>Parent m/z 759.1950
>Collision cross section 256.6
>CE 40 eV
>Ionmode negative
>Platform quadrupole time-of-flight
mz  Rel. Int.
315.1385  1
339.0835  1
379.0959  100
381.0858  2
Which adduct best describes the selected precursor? [2M-H]-. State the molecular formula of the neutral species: C15H19F3N2O4S.
